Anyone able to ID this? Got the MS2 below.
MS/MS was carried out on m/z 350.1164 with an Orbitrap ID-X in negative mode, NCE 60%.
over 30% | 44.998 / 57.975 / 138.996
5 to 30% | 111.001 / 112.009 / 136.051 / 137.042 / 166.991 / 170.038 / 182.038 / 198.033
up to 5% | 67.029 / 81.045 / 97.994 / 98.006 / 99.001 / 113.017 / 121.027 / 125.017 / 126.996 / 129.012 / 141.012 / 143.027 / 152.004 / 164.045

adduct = [M+HCOO]-
formula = C15H19N3O2S
groups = amide; alcohol; thioether; benzene ring; imidazole
smiles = CNC(=O)Cn1c(CO)cnc1SCc1ccccc1C
